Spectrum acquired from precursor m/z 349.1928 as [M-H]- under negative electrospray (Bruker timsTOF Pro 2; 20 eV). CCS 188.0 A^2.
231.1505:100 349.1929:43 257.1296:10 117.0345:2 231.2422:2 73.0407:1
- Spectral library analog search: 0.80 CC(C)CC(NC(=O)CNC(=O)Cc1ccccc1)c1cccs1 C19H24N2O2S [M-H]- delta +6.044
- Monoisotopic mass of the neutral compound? 350.1994
- Proposed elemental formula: C22H26N2O2
- Main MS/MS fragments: 257.1296 C15H17N2O2-; 231.1505 C14H19N2O-
- What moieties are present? amide; benzene ring
- Which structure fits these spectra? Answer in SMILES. CC1CCCc2ccccc2C1NC(=O)CNC(=O)Cc1ccccc1
